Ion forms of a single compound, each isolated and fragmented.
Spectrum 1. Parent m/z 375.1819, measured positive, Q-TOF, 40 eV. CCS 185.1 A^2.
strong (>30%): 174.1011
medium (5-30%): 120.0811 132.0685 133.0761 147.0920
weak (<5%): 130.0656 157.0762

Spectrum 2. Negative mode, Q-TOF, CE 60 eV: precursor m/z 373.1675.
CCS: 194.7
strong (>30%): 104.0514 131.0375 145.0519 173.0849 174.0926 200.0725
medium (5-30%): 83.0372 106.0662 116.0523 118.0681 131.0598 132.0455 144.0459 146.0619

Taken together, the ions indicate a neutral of 374.1746 from 375.1819 as [M+H]+; 374.1748 from 373.1675 as [M-H]-.
{"formula": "C22H22N4O2", "fragments": "from the [M+H]+ precursor, 174.1011 C10H12N3+, 147.0920 C9H11N2+, 133.0761 C8H9N2+, 132.0685 C8H8N2+, 120.0811 C8H10N+", "smiles": "Cc1ccccc1-n1nccc1NC(=O)Cc1ccc(N2CCCC2=O)cc1", "name": "N-[1-(2-methylphenyl)-1H-pyrazol-5-yl]-2-[4-(2-oxopyrrolidin-1-yl)phenyl]acetamide"}
